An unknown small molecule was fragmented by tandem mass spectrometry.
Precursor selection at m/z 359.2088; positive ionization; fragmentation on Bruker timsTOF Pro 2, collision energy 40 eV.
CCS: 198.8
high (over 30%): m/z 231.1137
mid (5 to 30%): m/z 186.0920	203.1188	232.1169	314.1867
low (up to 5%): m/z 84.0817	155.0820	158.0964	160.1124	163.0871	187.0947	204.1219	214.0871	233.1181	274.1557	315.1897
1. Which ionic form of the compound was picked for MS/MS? [M+H]+
2. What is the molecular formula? C19H26N4O3
3. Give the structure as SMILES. NC(=O)C1CCCN(c2ccc(C(=O)NC3CCCCNC3=O)cc2)C1
4. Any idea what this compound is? 1-{4-[(2-oxoazepan-3-yl)carbamoyl]phenyl}piperidine-3-carboxamide
